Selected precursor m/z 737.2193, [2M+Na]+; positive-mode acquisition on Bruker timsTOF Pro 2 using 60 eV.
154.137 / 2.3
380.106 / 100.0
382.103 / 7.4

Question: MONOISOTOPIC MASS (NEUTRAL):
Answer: 357.1147
Question: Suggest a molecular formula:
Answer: C18H19N3O3S
Question: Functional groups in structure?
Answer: amide; methoxy; benzene ring; thiophene; pyrimidine
Question: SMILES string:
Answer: COc1ccccc1CCNC(=O)c1sc2ncn(C)c(=O)c2c1C
